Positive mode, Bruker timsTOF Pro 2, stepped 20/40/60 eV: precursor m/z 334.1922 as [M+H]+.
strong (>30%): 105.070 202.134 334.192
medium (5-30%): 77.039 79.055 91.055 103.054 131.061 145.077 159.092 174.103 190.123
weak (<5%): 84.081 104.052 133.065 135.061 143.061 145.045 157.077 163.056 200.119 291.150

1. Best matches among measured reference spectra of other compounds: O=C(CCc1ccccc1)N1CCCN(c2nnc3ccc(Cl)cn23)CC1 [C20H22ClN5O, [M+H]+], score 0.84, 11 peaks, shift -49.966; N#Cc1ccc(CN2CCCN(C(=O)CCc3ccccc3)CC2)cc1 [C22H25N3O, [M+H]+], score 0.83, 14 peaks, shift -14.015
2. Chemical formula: C21H23N3O
3. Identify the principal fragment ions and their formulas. 202.134 C12H16N3+; 174.103 C10H12N3+; 159.092 C10H11N2+; 145.077 C9H9N2+; 131.061 C8H7N2+; 105.070 C8H9+; 91.055 C7H7+; 77.039 C6H5+
4. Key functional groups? amide, aniline nitrogen, nitrile, benzene ring
5. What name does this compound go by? 4-[4-(3-phenylpropanoyl)-1,4-diazepan-1-yl]benzonitrile
6. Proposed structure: N#Cc1ccc(N2CCCN(C(=O)CCc3ccccc3)CC2)cc1
